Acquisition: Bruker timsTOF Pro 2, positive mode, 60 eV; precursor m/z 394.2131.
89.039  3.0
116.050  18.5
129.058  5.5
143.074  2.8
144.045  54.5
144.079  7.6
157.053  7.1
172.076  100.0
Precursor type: [M+H]+
Assigned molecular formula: C23H27N3O3
Give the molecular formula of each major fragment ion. 172.076 C11H10NO+, 157.053 C10H7NO+, 144.045 C9H6NO+, 129.058 C9H7N+, 116.050 C8H6N+
Predicted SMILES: CCn1cc(C(=O)N2CCC(NC(=O)c3cc(C)oc3C)CC2)c2ccccc21
